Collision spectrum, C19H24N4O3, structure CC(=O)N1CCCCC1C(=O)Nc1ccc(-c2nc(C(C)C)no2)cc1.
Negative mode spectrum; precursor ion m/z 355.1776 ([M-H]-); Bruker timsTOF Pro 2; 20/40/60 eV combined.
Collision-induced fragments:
# > 30 %
355.178	313.168
# 5–30 %
270.162	244.110	202.100	186.031	159.044	133.041
# ≤ 5 %
159.092	118.066
